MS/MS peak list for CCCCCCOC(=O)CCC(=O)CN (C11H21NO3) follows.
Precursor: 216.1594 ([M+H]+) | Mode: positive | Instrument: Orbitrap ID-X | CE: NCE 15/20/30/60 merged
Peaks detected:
m/z	relative abundance	annotation
41.0384	12	C3H5+
43.0541	9	C3H7+
44.0129	2
53.0383	3	C4H5+
55.0176	37	C3H3O+
57.0696	4	C4H9+
60.0441	3	C2H6NO+
68.0491	22	C4H6N+
69.0331	4	C4H5O+
72.0440	3	C3H6NO+
86.0596	100	C4H8NO+
96.0440	5	C5H6NO+
114.0546	71	C5H8NO2+
115.0386	3	C5H7O3+
132.0651	5	C5H10NO3+
216.1594	2	C11H22NO3+
